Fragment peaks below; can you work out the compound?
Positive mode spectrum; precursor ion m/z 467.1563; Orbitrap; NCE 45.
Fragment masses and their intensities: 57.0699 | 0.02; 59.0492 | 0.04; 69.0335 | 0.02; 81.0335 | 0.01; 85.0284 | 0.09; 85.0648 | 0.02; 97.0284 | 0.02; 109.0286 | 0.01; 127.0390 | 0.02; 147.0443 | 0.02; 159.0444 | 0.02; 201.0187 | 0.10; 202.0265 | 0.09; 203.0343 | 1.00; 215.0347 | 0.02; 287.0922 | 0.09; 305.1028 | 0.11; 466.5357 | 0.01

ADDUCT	[M+H]+
NEUTRAL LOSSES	C6H10O5 (an anhydrohexose) to 305.1028; C6H12O6 (a hexose) to 287.0922
FORMULA	C22H26O11
CLASS	Phenylpropanoids and polyketides > Coumarins and derivatives > Furanocoumarins
SMILES	CC(C)(OC1OC(CO)C(O)C(O)C1O)C(O)COc1c2ccoc2cc2oc(=O)ccc12
